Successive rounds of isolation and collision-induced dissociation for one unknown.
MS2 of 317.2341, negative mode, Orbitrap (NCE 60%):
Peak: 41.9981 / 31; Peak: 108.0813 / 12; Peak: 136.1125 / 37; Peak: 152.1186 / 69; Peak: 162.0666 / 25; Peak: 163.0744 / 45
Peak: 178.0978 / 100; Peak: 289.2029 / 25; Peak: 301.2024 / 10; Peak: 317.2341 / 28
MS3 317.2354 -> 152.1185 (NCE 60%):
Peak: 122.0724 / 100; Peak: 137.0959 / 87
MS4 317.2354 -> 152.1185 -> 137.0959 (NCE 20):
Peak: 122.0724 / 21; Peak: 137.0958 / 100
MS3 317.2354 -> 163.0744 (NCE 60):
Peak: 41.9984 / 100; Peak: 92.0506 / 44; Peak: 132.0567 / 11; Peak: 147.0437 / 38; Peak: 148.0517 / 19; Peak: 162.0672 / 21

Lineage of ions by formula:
C18H29N4O- -(C10H15NO)-> C8H14N3- -(CH3)-> C7H11N3-
C18H29N4O- -(C10H20N)-> C8H9N3O-
1. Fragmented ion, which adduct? [M-H]-
2. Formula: C18H30N4O
3. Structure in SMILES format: CC1CCN(C(=O)Nc2cc(C(C)(C)C)nn2C)CC12CCC2
